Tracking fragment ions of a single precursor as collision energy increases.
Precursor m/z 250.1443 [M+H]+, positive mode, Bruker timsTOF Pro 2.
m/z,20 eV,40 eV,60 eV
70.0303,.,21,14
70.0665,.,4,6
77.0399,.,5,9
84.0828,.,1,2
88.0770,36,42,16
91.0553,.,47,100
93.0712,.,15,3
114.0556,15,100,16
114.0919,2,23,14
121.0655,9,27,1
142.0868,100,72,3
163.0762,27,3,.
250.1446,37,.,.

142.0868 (C7H12NO2+) is most intense at low collision energy but is overtaken by 91.0553 (C7H7+) at high collision energy.
- What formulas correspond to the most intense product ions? 163.0762 C10H11O2+, 142.0868 C7H12NO2+, 121.0655 C8H9O+, 114.0919 C6H12NO+, 114.0556 C5H8NO2+, 93.0712 C7H9+, 91.0553 C7H7+, 88.0770 C4H10NO+
- Which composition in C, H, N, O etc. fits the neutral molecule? C14H19NO3
- Resolved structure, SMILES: Cc1ccc(OCCC(=O)N2CCOCC2)cc1
